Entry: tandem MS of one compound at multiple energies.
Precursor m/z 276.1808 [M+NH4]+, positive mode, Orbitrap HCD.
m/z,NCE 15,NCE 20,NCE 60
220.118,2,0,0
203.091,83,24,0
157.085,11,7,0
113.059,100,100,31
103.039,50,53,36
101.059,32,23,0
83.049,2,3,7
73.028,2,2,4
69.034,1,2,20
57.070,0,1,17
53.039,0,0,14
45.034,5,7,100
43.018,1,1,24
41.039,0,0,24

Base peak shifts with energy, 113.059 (C6H9O2+) first, then 45.034 (C2H5O+) at the top of the ramp.
Q: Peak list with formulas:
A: 203.091 C9H15O5+; 157.085 C8H13O3+; 113.059 C6H9O2+; 103.039 C4H7O3+; 101.059 C5H9O2+; 69.034 C4H5O+; 57.070 C4H9+; 53.039 C4H5+
Q: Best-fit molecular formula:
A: C13H22O5
Q: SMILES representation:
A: C(#C)COCCOCCOCC(=O)OC(C)(C)C
Q: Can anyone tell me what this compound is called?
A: PROPARGYL-PEG2-CH2CO2TBU
